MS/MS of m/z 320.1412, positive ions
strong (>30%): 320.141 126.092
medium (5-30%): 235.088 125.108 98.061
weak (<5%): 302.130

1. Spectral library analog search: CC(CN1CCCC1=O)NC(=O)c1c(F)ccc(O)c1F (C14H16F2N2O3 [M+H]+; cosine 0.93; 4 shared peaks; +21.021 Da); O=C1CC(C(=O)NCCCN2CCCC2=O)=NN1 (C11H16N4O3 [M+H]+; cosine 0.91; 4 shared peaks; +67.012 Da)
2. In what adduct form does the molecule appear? [M+H]+
3. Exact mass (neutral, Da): 319.1332
4. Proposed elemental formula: C16H18FN3O3
5. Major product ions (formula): 235.088 C12H12FN2O2+; 126.092 C7H12NO+; 125.108 C7H13N2+; 98.061 C5H8NO+
6. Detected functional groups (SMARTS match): amide; lactam; nitrile; benzene ring; aryl fluoride
7. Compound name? 2-(4-cyano-3-fluorophenoxy)-N-[3-(2-oxopyrrolidin-1-yl)propyl]acetamide
8. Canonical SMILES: N#Cc1ccc(OCC(=O)NCCCN2CCCC2=O)cc1F
9. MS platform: Bruker timsTOF Pro 2
10. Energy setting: 20 eV
11. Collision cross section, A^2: 181.6
